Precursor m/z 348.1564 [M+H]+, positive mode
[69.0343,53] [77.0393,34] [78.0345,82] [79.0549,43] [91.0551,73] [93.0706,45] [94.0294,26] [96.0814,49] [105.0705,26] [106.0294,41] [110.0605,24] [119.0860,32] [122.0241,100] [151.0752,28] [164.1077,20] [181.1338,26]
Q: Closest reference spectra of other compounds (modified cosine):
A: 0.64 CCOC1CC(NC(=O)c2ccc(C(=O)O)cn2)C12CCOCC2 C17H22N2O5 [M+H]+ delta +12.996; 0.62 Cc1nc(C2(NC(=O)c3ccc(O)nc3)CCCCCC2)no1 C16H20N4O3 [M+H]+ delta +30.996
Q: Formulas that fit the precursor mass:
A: C10H21N9O3S (+0.9 ppm), C17H21N3O5 (+2.9 ppm), C11H23F2N3O7 (-3.7 ppm), C12H27F2N3O2S2 (-6.2 ppm), C17H22ClN5O (-6.2 ppm); 58 CHNOPSFCl formulas within 10 ppm
Q: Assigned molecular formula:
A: C17H21N3O5
Q: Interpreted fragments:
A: 122.0241 C6H4NO2+; 91.0551 C7H7+; 78.0345 C5H4N+
Q: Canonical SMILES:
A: NC(=O)C1CCOC1C1CCN(C(=O)c2ccc(C(=O)O)nc2)CC1
Q: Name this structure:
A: 5-{4-[(2R,3S)-3-carbamoyloxolan-2-yl]piperidine-1-carbonyl}pyridine-2-carboxylic acid
Q: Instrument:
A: Bruker timsTOF Pro 2
Q: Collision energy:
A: 60 eV
Q: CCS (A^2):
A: 182.6
